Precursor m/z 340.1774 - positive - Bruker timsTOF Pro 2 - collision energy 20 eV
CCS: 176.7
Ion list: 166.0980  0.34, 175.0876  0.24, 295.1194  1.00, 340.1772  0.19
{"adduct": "[M+H]+", "candidate_formulas": "C15H22FN5O3 (-1.6 ppm), C18H21N5O2 (+1.8 ppm), C10H22F5N5O2 (+2.2 ppm), C15H31ClNO3P (-8.5 ppm); 33 CHNOPSFCl formulas within 10 ppm", "formula": "C18H21N5O2", "fragments": "295.1194 C16H15N4O2+; 175.0876 C10H11N2O+; 166.0980 C8H12N3O+", "neutral_losses": "C2H7N (dimethylamine or ethylamine) to 295.1194", "smiles": "CN(C)C(=O)c1ccc(NC2CC(=O)N(C)C2c2cccnc2)nc1"}
